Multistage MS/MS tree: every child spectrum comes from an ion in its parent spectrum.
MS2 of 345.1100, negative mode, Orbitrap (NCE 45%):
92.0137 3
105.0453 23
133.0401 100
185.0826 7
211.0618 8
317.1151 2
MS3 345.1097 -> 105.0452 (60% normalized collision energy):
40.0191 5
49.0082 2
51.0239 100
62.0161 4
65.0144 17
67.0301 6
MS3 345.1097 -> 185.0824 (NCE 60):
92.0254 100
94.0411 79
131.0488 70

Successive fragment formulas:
C18H13N6O2- -(C12H8N4O2)-> C6H5N2-
C18H13N6O2- -(C8H4N2O2)-> C10H9N4-
Which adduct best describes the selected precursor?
[M-H]-
Provide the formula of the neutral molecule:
C18H14N6O2
SMILES:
O=C(Nc1ccc(Nc2ncccn2)cc1)c1cn[nH]c1-c1ccco1
